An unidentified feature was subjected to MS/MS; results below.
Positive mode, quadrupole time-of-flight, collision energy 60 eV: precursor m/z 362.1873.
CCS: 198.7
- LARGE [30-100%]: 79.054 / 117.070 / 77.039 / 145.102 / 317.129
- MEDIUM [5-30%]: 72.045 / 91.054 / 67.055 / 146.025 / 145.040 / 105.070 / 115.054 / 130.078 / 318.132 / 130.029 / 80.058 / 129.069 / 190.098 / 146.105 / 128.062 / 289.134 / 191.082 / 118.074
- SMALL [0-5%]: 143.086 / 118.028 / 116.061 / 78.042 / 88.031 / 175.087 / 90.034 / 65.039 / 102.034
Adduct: [M+H]+
Formula: C22H23N3O2
Groups: amide; benzene ring
Smiles: CN(C)C(=O)c1cccc(-c2noc(C3C4C5CC6C7C5CC4C7C63)n2)c1
